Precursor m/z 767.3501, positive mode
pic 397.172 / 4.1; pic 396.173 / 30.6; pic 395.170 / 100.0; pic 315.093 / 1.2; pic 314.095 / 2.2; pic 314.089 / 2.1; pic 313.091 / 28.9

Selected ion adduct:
[2M+Na]+
Proposed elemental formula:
C19H24N4O4
Can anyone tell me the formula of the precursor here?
C38H48N8NaO8+
What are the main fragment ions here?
313.091 C13H14N4NaO4+
Give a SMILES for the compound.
c1c(C(=O)N2CC(O)CC2c2nnc(C)o2)ccnc1OC1CCCCC1
MS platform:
Bruker timsTOF Pro 2
Energy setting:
60 eV
Collision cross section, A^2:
280.7
